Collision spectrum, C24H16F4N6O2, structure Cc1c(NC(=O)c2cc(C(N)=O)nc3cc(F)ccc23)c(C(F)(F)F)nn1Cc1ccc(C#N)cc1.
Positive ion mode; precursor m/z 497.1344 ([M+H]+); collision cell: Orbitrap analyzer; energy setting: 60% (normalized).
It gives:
• (67.0177,38)
• (89.0383,102)
• (98.0398,231)
• (116.0493,999)
• (124.0192,133)
• (172.0319,55)
• (247.0670,242)
• (259.0672,454)
• (260.0749,292)
• (261.0828,70)
• (275.0626,37)
• (277.0779,39)
• (279.0738,571)
• (292.0650,58)
• (356.0993,36)
